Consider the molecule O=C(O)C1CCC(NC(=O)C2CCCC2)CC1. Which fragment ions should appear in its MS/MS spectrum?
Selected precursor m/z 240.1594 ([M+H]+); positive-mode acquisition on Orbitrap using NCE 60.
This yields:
[41.038,11] C3H5+,
[44.013,2] CH2NO+,
[53.038,3] C4H5+,
[55.054,8] C4H7+,
[67.054,3] C5H7+,
[69.070,100] C5H9+,
[79.054,27] C6H7+,
[81.070,94] C6H9+,
[83.085,13] C6H11+,
[96.080,3] C6H10N+,
[108.080,3] C7H10N+,
[114.091,18] C6H12NO+,
[126.091,76] C7H12NO+
